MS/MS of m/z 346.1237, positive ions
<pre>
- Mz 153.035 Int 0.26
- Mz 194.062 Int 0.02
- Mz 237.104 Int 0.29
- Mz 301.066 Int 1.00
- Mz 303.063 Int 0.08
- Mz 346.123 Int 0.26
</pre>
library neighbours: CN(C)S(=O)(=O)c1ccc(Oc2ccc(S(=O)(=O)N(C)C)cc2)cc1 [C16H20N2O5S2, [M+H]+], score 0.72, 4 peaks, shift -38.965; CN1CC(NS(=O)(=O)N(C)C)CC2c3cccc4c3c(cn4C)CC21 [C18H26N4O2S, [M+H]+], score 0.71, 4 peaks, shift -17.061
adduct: [M+H]+
neutral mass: 345.1159
formula: C14H20FN3O4S
name: 4-{[4-(dimethylsulfamoyl)piperazin-1-yl]methyl}-3-fluorobenzoic acid
smiles: c1(F)cc(C(=O)O)ccc1CN1CCN(S(=O)(=O)N(C)C)CC1
instrument: Bruker timsTOF Pro 2
collision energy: 20 eV
ccs: 177.7
